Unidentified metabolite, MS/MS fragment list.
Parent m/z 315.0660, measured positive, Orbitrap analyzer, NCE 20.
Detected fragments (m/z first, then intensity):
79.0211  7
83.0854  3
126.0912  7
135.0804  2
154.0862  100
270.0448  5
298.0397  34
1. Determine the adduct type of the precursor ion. [M+H]+
2. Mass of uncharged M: 314.0589
3. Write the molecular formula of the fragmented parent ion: C14H17Cl2N2O2+
4. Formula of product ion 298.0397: C14H14Cl2NO2+
5. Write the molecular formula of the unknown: C14H16Cl2N2O2
6. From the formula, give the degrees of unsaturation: 7
7. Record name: Lu AF21934
8. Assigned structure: NC(=O)C1CCCCC1C(=O)Nc1ccc(Cl)c(Cl)c1
